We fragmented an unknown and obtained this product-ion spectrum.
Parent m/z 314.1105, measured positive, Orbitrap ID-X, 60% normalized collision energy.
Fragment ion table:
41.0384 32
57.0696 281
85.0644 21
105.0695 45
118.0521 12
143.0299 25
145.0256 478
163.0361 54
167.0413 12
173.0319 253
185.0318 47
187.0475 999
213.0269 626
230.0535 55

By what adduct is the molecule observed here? [M+H]+
Exact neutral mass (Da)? 313.1038
Calculated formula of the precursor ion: C14H15F3N3O2+
Main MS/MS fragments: 213.0269 C9H4F3N2O+, 187.0475 C8H6F3N2+, 145.0256 C7H4F3+
Label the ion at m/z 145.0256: C7H4F3+
From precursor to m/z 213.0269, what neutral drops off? C5H11NO
Which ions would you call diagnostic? 57.0696 = butyl cation
Write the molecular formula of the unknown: C14H14F3N3O2
Ring/double-bond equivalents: 8
Groups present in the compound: amide; benzene ring; trifluoromethyl
What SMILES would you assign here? CCCCC(=O)Nc1nnc(-c2ccc(C(F)(F)F)cc2)o1
